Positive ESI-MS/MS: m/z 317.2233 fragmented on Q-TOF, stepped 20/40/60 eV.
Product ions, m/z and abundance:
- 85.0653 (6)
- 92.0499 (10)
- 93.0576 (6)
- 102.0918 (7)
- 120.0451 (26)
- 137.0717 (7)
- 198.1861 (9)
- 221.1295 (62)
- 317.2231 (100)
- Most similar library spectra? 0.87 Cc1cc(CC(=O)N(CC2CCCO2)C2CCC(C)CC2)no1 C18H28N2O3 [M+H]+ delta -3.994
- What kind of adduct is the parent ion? [M+H]+
- State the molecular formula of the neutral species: C19H28N2O2
- Groups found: amide, pyridine
- Identity: N-(4-methylcyclohexyl)-N-[(oxolan-2-yl)methyl]-2-(pyridin-3-yl)acetamide
- SMILES: CC1CCC(N(CC2CCCO2)C(=O)Cc2cccnc2)CC1
